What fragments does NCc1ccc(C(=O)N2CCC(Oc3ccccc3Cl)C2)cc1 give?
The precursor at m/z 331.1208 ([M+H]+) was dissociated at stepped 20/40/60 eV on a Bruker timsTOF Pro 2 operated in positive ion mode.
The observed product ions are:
<mz_array>77.038 79.054 89.039 91.054 105.034 106.065 116.050 134.061 146.061 203.119 331.121</mz_array>
<intensity_array>0.059 0.071 0.269 0.052 0.202 0.127 0.091 1.000 0.117 0.062 0.474</intensity_array>
